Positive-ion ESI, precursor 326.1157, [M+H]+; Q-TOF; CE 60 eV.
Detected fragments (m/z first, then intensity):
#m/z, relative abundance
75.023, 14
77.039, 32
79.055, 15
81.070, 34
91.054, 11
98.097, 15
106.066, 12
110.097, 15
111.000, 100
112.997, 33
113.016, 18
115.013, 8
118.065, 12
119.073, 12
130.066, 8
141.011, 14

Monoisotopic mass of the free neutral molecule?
325.1081
Precursor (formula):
C16H21ClNO4+
Peak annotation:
141.011 C7H6ClO+; 113.016 C6H6Cl+; 111.000 C6H4Cl+; 110.097 C7H12N+; 98.097 C6H12N+; 81.070 C6H9+; 79.055 C6H7+; 77.039 C6H5+
Which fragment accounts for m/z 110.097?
C7H12N+
Proposed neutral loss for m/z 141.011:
C9H15NO3
Which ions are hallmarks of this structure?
77.039 = phenyl
Neutral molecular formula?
C16H20ClNO4
Note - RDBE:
7
Structural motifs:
ester, amide, methoxy, benzene ring, aryl chloride
Give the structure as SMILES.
COC(=O)C1(NC(=O)COc2ccc(Cl)cc2)CCCCC1
